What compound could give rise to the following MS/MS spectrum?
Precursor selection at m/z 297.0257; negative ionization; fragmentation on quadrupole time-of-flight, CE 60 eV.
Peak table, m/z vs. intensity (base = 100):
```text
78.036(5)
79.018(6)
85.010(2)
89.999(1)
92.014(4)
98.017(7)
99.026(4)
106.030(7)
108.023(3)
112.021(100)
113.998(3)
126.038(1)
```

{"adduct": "[M-H]-", "formula": "C13H9ClF2N2O2", "smiles": "O=C(Cn1cc(F)ccc1=O)Nc1ccc(F)cc1Cl"}
